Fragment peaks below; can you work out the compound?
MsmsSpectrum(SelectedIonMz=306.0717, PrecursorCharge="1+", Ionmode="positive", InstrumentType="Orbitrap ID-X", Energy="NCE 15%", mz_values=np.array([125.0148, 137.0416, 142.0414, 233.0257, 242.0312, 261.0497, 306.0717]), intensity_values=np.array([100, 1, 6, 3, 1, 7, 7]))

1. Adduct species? [M+H]+
2. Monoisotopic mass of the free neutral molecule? 305.0641
3. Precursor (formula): C16H17ClNOS+
4. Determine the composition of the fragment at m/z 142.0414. C7H9ClN+
5. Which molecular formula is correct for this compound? C16H16ClNOS
6. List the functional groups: amide; thioether; benzene ring; aryl chloride
7. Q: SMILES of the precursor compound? Cc1ccc(SCC(=O)NCc2ccc(Cl)cc2)cc1
